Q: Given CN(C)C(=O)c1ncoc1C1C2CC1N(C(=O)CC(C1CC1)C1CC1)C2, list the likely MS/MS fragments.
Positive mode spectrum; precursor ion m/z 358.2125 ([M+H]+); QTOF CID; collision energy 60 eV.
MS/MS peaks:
# mz  rel_int  assignment
134.0241  1.00  C7H4NO2+
110.0240  0.54  C5H4NO2+
106.0293  0.39  C6H4NO+
104.0498  0.20  C7H6N+
78.0338  0.20  C5H4N+
92.0507  0.13  C6H6N+
179.0822  0.12  C9H11N2O2+
77.0388  0.11  C6H5+
132.0449  0.10  C8H6NO+
108.0452  0.09  C6H6NO+
91.0544  0.08  C7H7+
177.0667  0.06  C9H9N2O2+
95.0858  0.06  C7H11+
79.0543  0.06  C6H7+
94.0663  0.06  C6H8N+
120.0452  0.05  C7H6NO+
137.0348  0.05  C6H5N2O2+
80.0499  0.05  C5H6N+
131.0608  0.04  C8H7N2+
CCS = 183.6
